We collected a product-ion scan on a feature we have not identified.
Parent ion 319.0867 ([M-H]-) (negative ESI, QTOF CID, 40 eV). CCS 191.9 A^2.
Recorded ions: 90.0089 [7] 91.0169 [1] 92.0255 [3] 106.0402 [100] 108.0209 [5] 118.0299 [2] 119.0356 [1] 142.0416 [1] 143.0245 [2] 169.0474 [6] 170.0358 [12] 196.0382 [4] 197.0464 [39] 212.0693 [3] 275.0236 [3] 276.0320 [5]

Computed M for [M-H]-: 319.0867 + 1.0073 = 320.0940
72 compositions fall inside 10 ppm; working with C14H16N4O3S (-1.0 ppm; RDBE 9).
Breaking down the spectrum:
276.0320 C11H8N4O3S-, loss of C3H7
106.0402 C5H4N3-, loss of C9H11NO3S
92.0255 C4H2N3-, loss of C10H13NO3S
90.0089 C4N3-, loss of C10H15NO3S
Identified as CC(C)Oc1ccc(S(=O)(=O)Nc2nn(C)cc2C#N)cc1 (molecular formula C14H16N4O3S).
